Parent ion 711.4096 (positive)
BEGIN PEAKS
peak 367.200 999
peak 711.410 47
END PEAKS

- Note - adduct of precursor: [2M+Na]+
- Formula: C20H28N2O3
- Annotate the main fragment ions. 367.200 C20H28N2NaO3+
- MS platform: Bruker timsTOF Pro 2
- Which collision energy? 20 eV
- Collision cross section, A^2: 266.7
